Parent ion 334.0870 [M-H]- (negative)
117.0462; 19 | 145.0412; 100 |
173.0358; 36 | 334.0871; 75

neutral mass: 335.0940
formula: C15H17N3O4S
fragments: 173.0358 C9H5N2O2-; 145.0412 C8H5N2O-; 117.0462 C7H5N2-
smiles: O=C(Cn1c(=O)[nH]c2ccccc21)N1CC2CCS(=O)(=O)C2C1
instrument: Bruker timsTOF Pro 2
collision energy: 20/40/60 eV combined
ccs: 168.7
